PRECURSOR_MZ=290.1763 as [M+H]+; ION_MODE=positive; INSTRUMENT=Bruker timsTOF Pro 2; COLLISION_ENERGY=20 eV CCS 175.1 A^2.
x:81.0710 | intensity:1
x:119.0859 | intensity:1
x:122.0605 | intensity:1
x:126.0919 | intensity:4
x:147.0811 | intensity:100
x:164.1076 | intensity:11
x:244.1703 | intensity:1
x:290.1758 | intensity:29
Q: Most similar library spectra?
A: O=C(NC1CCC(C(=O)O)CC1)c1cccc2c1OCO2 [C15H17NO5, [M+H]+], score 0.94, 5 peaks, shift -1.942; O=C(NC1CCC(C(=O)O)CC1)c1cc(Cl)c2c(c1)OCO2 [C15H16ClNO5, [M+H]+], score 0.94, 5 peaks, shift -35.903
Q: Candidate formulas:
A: C14H24FNO4 (+0.3 ppm), C17H23NO3 (+4.3 ppm), C15H25F2NS (+5.0 ppm), C12H24ClN5O (+7.2 ppm); 12 CHNOPSFCl formulas within 10 ppm
Q: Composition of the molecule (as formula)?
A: C17H23NO3
Q: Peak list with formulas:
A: 164.1076 C10H14NO+, 147.0811 C10H11O+, 126.0919 C7H12NO+
Q: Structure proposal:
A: CC(C)c1cccc(C(=O)NC2CCC(C(=O)O)CC2)c1
Q: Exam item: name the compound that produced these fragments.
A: 4-[3-(propan-2-yl)benzamido]cyclohexane-1-carboxylic acid
